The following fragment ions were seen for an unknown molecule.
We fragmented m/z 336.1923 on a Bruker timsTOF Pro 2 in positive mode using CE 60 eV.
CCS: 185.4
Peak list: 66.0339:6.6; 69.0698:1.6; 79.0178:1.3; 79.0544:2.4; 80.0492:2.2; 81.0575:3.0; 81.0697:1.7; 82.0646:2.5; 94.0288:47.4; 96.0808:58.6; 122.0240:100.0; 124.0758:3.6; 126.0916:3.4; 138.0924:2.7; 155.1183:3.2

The [M+H]+ assignment implies a neutral mass of 336.1923 - 1.0073 = 335.1850 Da.
Taking C17H25N3O4 from the 27 candidates at 10 ppm (+1.5 ppm error, RDBE 7).
Peak-by-peak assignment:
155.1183 C8H15N2O+, loss of C9H11NO3
126.0916 C7H12NO+, loss of C10H14N2O3
124.0758 C7H10NO+, loss of C10H16N2O3
122.0240 C6H4NO2+, loss of C11H22N2O2
96.0808 C6H10N+, loss of C11H16N2O4
94.0288 C5H4NO+, loss of C12H22N2O3
81.0575 C5H7N+, loss of C12H19N2O4
66.0339 C4H4N+, loss of C13H22N2O4
Annotated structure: 2-{3-hydroxy-1-[6-(propan-2-yloxy)pyridine-3-carbonyl]piperidin-3-yl}-N-methylacetamide (C17H25N3O4), CNC(=O)CC1(O)CCCN(C(=O)c2ccc(OC(C)C)nc2)C1
